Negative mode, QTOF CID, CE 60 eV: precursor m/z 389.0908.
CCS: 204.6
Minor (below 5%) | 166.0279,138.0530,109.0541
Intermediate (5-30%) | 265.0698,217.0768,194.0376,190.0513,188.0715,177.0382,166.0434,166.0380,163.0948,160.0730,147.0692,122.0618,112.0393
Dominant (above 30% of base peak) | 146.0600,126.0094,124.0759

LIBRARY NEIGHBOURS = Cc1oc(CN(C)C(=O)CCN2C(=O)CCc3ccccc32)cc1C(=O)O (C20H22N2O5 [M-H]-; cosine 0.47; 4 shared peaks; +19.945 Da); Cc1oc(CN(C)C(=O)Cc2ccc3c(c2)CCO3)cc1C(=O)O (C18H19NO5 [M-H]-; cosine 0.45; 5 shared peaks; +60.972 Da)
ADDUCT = [M-H]-
NEUTRAL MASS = 390.0982
FORMULA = C19H19ClN2O5
FRAGMENTS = 194.0376 C10H9ClNO-, 146.0600 C9H8NO-, 126.0094 C6H5ClN-, 124.0759 C7H10NO-, 112.0393 C5H6NO2-
SMILES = Cc1oc(CN(C)C(=O)C2CCN(c3ccc(Cl)cc3)C2=O)cc1C(=O)O
